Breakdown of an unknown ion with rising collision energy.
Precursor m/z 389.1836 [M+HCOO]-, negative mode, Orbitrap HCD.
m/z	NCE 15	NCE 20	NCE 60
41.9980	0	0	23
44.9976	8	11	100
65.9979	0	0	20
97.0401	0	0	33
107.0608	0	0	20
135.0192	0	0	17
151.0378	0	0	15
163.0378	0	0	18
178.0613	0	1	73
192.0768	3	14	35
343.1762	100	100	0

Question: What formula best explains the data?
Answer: C18H24N4O3
Question: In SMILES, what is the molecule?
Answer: CCc1noc2nc(C)n(CC(=O)NCCC3=CCCCC3)c(=O)c12
